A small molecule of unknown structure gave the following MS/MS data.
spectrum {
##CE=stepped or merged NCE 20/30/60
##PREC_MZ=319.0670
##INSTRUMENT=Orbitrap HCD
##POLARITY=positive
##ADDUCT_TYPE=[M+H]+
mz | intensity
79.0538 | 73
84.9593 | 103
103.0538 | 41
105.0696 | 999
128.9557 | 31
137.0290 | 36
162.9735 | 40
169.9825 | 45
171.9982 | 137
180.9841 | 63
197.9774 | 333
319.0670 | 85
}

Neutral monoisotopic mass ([M+H]+): 319.0670 - 1.0073 = 318.0597 Da
Accurate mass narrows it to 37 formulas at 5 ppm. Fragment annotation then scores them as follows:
C16H15ClN2OS +1.1 ppm, 92%
C15H15N2O2PS +1.7 ppm, 92%
C8H13F3N4O4S -3.9 ppm, 91%
C15H15N2O2PS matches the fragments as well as C16H15ClN2OS; still, the formula is C16H15ClN2OS (+1.1 ppm, RDBE 10).
Explained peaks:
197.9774 C8H5ClNOS+, loss of C8H11N
171.9982 C7H7ClNS+, loss of C9H9NO
169.9825 C7H5ClNS+, loss of C9H11NO
137.0290 C7H7NS+, loss of C9H9ClNO
105.0696 C8H9+, loss of C8H7ClN2OS
103.0538 C8H7+, loss of C8H9ClN2OS
79.0538 C6H7+, loss of C10H9ClN2OS
Cleaved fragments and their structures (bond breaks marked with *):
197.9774 *C(=O)c1cc2sc(Cl)cc2n1C
171.9982 *c1cc2sc(Cl)cc2n1C
169.9825 *c1cc2sc(Cl)cc2n1C
137.0290 *c1cc2c(cc(*)n2C)s1
We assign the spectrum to GNF-Pf-3298, formula C16H15ClN2OS, SMILES c1cc(C)ccc1CNC(=O)c1cc2sc(Cl)cc2n1C.
